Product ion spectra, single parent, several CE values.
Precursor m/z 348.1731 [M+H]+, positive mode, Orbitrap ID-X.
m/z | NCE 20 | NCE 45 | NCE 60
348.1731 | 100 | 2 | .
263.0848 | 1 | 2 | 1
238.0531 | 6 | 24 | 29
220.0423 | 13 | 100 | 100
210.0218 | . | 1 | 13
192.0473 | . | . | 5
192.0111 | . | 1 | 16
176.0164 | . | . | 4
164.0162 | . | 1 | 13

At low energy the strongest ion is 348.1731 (C18H26N3O2S+), but at high energy 220.0423 (C11H10NO2S+) outgrows it.
Fragments	220.0423 C11H10NO2S+; 192.0111 C9H6NO2S+; 164.0162 C8H6NOS+
Formula	C18H25N3O2S
Name	5-ETHYL-2-METHYL-3-[4-(PROPAN-2-YL)PIPERAZINE-1-CARBONYL]-4H,5H-THIENO[3,2-C]PYRIDIN-4-ONE
Smiles	CCn1ccc2sc(C)c(C(=O)N3CCN(C(C)C)CC3)c2c1=O
